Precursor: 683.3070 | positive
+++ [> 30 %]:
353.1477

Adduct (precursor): [2M+Na]+
Which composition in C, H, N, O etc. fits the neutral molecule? C18H22N2O4
MS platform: Bruker timsTOF Pro 2
CE: 20/40/60 eV combined
Collision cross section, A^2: 256.4
